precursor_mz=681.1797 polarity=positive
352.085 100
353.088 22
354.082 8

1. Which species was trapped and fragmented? [2M+Na]+
2. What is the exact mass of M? 329.0946
3. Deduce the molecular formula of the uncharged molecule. C15H15N5O2S
4. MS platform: Bruker timsTOF Pro 2
5. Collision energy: 20 eV
6. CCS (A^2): 237.4
